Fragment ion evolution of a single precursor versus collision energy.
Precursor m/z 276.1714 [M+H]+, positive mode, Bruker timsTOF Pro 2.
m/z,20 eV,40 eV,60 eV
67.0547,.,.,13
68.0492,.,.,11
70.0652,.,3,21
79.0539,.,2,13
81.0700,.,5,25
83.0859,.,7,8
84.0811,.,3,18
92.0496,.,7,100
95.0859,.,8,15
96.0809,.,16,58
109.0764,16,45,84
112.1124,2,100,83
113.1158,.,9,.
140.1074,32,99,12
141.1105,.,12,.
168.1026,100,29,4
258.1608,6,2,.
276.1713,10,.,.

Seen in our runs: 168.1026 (C9H14NO2+) tops the low-energy scan, 92.0496 (C6H6N+) tops the high-energy scan.
Q: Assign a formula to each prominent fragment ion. 168.1026 C9H14NO2+; 140.1074 C8H14NO+; 112.1124 C7H14N+; 109.0764 C6H9N2+; 96.0809 C6H10N+; 95.0859 C7H11+; 92.0496 C6H6N+; 84.0811 C5H10N+. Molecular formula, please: C15H21N3O2. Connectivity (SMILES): Cc1cccc(NC(=O)CN2CCCCCCC2=O)n1.
